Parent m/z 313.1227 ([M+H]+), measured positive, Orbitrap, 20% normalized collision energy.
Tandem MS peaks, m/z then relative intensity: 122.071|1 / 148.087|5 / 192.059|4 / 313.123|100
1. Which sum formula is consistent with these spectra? C15H16N6S
2. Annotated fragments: 192.059 C9H10N3S+; 148.087 C8H10N3+
3. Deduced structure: Cc1csc2c(N3CCN(c4ncccn4)CC3)ncnc12
